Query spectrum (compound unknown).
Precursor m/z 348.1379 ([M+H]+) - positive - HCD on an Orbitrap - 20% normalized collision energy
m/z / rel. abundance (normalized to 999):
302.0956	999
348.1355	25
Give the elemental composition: C17H21N3O3S
Which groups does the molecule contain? ester; amide; thiophene; pyrazole
Annotated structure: CCOC(=O)c1c(NC(=O)c2ccn(CC)n2)sc2c1CCCC2
